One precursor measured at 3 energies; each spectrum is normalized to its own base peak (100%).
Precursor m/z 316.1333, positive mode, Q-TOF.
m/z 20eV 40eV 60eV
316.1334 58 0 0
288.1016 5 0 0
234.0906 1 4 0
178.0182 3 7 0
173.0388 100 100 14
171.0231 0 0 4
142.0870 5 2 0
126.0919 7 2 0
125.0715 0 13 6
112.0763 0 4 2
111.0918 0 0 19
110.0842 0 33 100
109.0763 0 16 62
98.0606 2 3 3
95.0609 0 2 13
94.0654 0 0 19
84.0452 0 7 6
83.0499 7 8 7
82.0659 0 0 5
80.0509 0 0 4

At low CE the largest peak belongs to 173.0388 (C6H9N2O2S+); by high CE, 110.0842 (C6H10N2+) is largest.
ADDUCT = [M+H]+
FRAGMENTS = 173.0388 C6H9N2O2S+, 111.0918 C6H11N2+, 110.0842 C6H10N2+, 109.0763 C6H9N2+, 95.0609 C5H7N2+, 94.0654 C6H8N+
FORMULA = C13H21N3O4S
SMILES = Cc1nn(C)c(C)c1S(=O)(=O)N1CCOCC12CCOC2
